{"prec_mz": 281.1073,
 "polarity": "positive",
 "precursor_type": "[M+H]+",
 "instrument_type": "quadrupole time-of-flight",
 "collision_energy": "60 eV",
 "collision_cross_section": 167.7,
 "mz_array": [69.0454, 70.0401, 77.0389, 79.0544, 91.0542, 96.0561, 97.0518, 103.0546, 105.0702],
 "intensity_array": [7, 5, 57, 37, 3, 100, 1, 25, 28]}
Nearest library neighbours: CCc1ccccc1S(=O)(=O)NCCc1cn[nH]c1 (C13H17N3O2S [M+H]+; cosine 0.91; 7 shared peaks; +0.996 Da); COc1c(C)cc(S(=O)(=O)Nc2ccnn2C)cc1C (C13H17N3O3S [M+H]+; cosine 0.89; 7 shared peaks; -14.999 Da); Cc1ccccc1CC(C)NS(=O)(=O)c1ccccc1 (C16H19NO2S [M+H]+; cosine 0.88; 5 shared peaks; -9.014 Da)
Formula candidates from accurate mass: C6H15F3N4O5 (+2.0 ppm), C12H16N4O2S (+2.2 ppm), C9H15ClF2N6 (-5.2 ppm); 28 CHNOPSFCl formulas within 10 ppm
Give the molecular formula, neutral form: C12H16N4O2S
Annotated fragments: 105.0702 C8H9+, 103.0546 C8H7+, 96.0561 C4H6N3+, 77.0389 C6H5+, 70.0401 C2H4N3+
SMILES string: O=S(=O)(NC(C)c1nc[nH]n1)c1ccc(C)c(C)c1
